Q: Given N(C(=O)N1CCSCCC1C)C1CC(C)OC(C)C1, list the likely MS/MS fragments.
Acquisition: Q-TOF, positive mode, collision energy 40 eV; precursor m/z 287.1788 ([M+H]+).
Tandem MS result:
76.022 0.10 [C2H6NS+] | 87.027 0.12 [C4H7S+] | 90.038 0.05 [C3H8NS+] | 104.017 0.15 [C3H6NOS+] | 115.058 0.40 [C6H11S+] | 116.017 0.05 [C4H6NOS+]
132.085 1.00 [C6H14NS+]
CCS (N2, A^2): 166.4
